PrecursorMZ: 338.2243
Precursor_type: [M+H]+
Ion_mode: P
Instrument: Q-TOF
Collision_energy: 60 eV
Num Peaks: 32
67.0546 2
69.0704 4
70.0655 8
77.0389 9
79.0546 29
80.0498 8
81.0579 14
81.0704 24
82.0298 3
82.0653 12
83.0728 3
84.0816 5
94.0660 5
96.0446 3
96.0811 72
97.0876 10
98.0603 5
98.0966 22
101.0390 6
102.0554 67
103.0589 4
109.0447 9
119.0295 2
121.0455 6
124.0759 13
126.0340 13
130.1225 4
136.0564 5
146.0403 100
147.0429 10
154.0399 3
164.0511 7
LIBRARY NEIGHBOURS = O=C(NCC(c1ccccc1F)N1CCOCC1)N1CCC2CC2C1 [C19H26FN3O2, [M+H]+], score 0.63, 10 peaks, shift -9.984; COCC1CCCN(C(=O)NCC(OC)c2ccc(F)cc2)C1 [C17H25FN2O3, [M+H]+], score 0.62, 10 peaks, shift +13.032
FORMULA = C18H28FN3O2
DIAGNOSTIC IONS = 109.0447 = fluorobenzyl; 77.0389 = phenyl
NAME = N-[2-(dimethylamino)-2-(4-fluorophenyl)ethyl]-3-(methoxymethyl)piperidine-1-carboxamide
SMILES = COCC1CCCN(C(=O)NCC(c2ccc(F)cc2)N(C)C)C1
